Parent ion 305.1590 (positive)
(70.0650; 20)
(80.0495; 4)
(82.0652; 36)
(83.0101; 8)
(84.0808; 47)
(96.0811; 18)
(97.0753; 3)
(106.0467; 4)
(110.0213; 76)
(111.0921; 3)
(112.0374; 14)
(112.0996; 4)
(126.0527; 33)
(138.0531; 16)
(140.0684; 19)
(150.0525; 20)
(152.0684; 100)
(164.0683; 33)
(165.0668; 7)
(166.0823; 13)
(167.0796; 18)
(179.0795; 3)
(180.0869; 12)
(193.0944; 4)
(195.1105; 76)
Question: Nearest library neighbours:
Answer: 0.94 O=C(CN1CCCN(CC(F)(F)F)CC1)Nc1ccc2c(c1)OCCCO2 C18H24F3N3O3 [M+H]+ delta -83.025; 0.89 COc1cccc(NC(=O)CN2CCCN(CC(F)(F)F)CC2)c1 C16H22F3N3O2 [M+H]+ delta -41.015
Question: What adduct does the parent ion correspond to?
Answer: [M+H]+
Question: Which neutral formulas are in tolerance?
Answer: C13H19F3N4O (+2.1 ppm), C9H21N8O2P (-2.6 ppm), C13H22F2N4S (-5.3 ppm); 23 CHNOPSFCl formulas within 10 ppm
Question: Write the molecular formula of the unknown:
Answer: C13H19F3N4O
Question: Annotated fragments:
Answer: 195.1105 C8H14F3N2+, 164.0683 C7H9F3N+, 152.0684 C6H9F3N+, 150.0525 C6H7F3N+, 126.0527 C4H7F3N+, 110.0213 C3H3F3N+, 84.0808 C5H10N+, 82.0652 C5H8N+
Question: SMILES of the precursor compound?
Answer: FC(F)(F)CN1CCCN(Cc2noc(C3CC3)n2)CC1
Question: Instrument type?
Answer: Bruker timsTOF Pro 2
Question: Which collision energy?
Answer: 40 eV
Question: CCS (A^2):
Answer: 164.3
